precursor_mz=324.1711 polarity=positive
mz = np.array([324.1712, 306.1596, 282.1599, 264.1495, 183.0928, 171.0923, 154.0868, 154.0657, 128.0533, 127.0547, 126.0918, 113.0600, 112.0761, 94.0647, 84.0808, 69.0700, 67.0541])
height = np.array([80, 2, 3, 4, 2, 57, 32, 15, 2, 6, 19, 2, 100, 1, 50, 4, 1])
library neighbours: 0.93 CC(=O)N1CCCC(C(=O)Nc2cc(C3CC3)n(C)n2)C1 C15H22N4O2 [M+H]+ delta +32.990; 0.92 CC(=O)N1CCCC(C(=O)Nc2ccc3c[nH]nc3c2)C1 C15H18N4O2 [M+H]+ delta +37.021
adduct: [M+H]+
neutral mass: 323.1634
candidate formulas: C19H21N3O2 (+1.4 ppm), C14H27FNO4P (-7.3 ppm), C13H26ClN3O4 (+8.2 ppm); 28 CHNOPSFCl formulas within 10 ppm
formula: C19H21N3O2
fragments: 171.0923 C11H11N2+, 154.0868 C8H12NO2+, 126.0918 C7H12NO+, 112.0761 C6H10NO+, 84.0808 C5H10N+
smiles: CC(=O)N1CCCC(C(=O)Nc2ncccc2-c2ccccc2)C1
instrument: Bruker timsTOF Pro 2
collision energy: stepped 20/40/60 eV
ccs: 172.5
